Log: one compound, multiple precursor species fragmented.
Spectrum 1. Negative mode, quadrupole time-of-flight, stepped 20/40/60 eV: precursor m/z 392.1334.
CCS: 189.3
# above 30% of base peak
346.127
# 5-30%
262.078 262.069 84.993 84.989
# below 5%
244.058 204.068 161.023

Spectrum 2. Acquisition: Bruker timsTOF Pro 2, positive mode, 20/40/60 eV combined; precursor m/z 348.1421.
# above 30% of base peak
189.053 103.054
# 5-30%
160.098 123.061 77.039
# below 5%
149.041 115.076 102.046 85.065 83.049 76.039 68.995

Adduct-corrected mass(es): 347.1352 from 392.1334 as [M+HCOO]-, 347.1348 from 348.1421 as [M+H]+.
Which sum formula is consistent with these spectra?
C16H20F3NO4
Which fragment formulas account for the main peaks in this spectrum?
from the [M+H]+ precursor, 189.053 C9H8F3O+, 160.098 C7H14NO3+, 103.054 C8H7+, 77.039 C6H5+
Structure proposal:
CC(NC(=O)COCC1CCOC1)c1ccc(OC(F)(F)F)cc1
Putative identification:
2-[(oxolan-3-yl)methoxy]-N-{1-[4-(trifluoromethoxy)phenyl]ethyl}acetamide
